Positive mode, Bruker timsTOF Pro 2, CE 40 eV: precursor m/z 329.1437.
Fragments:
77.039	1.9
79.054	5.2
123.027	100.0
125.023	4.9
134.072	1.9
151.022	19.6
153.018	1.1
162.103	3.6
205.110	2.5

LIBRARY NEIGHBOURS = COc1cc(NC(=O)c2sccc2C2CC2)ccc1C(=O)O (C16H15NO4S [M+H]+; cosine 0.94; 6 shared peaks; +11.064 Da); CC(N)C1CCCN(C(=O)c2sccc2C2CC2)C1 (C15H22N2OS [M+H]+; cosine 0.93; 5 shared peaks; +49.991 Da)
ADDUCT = [M+H]+
NEUTRAL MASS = 328.1358
FORMULA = C17H20N4OS
GROUPS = amide; thiophene
SMILES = O=C(c1sccc1C1CC1)N1CCCN(c2cccnn2)CC1
